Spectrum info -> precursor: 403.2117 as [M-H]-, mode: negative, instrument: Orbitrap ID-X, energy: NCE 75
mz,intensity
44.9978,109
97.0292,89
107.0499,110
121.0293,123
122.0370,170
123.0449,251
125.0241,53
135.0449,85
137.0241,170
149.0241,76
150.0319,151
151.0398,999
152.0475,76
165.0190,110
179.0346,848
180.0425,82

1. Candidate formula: C23H32O6
2. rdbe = 8
3. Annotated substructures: aldehyde; phenol; alcohol; benzene ring
4. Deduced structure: c1(O)cc(CO)c(C=O)c2c1CC1(O2)C(C)CCC2C(C)(C)C(O)C(O)CC21C
5. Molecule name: Mer NF5003B
